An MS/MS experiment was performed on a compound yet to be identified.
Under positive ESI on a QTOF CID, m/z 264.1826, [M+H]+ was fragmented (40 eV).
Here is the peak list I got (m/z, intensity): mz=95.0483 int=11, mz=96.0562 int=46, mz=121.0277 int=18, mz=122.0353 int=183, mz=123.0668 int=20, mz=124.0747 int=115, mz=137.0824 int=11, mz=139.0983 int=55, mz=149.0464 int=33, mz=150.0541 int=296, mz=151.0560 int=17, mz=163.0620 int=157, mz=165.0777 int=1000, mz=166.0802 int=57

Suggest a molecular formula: C13H21N5O. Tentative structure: CC(NC(=O)Nc1cnc(N(C)C)nc1)C1CCC1. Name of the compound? 3-(1-cyclobutylethyl)-1-[2-(dimethylamino)pyrimidin-5-yl]urea.
